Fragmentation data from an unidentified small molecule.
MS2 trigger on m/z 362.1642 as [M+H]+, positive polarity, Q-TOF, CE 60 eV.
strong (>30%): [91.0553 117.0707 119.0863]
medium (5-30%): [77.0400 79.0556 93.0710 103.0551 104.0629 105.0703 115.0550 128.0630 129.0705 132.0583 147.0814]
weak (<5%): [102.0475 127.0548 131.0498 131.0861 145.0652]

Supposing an [M+H]+ ion, M works out to 362.1642 - 1.0073 = 361.1569 Da.
Considering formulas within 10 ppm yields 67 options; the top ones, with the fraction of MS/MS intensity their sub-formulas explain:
C17H23N5O2S -0.9 ppm, 100%
C19H24ClN3O2 +3.4 ppm, 100%
C18H24N3O3P +3.9 ppm, 100%
Tie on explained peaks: C19H24ClN3O2 vs C17H23N5O2S. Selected C19H24ClN3O2 at +3.4 ppm, RDBE 9.
Assigned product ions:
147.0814 C10H11O+, loss of C9H14ClN3O
119.0863 C9H11+, loss of C10H14ClN3O2
117.0707 C9H9+, loss of C10H16ClN3O2
103.0551 C8H7+, loss of C11H18ClN3O2
91.0553 C7H7+, loss of C12H18ClN3O2; benzyl/tropylium
Fragment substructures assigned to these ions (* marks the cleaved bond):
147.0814 *Cc1cccc2c1COCC2
Assigned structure OC1CC(Cn2cc(Cl)cn2)CC1NCc1cccc2c1COCC2; molecular formula C19H24ClN3O2.
Be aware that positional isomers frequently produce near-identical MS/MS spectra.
